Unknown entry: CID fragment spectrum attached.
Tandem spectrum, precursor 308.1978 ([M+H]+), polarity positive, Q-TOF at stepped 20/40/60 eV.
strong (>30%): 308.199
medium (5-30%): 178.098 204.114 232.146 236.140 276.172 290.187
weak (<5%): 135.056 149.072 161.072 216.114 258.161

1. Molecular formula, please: C16H25N3O3
2. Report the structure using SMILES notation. c1cc(N2CC(COC)OC(C)(C)C2)ncc1C(=O)N(C)C
3. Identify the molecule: 6-[6-(methoxymethyl)-2,2-dimethylmorpholin-4-yl]-N,N-dimethylpyridine-3-carboxamide
